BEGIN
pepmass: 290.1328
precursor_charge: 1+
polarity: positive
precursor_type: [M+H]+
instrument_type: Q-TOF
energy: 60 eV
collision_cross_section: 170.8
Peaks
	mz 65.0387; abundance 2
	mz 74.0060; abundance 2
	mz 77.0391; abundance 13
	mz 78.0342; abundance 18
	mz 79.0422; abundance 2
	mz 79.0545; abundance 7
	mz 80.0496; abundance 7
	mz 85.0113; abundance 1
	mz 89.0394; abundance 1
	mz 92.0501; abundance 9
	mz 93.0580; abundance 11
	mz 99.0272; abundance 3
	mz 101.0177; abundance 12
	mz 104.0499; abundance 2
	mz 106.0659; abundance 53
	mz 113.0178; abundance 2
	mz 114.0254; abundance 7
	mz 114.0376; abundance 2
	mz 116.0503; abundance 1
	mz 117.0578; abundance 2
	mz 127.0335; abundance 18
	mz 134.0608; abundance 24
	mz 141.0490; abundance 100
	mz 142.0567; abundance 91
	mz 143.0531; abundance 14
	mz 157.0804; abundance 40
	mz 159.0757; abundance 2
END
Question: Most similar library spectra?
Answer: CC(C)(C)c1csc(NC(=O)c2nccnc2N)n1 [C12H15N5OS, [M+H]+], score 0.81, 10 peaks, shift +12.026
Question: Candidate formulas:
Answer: C11H22ClF2NO3 (-0.4 ppm), C15H19N3OS (+2.2 ppm), C17H20ClNO (+7.5 ppm), C9H19ClF3N5 (-8.9 ppm); 27 CHNOPSFCl formulas within 10 ppm
Question: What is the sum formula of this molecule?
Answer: C15H19N3OS
Question: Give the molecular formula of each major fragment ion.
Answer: 157.0804 C7H13N2S+, 142.0567 C6H10N2S+, 141.0490 C6H9N2S+, 134.0608 C8H8NO+, 106.0659 C7H8N+
Question: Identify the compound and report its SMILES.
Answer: CC(C)(C)c1csc(NC(=O)CCc2cccnc2)n1
Question: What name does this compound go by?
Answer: N-(4-tert-butyl-1,3-thiazol-2-yl)-3-(pyridin-3-yl)propanamide
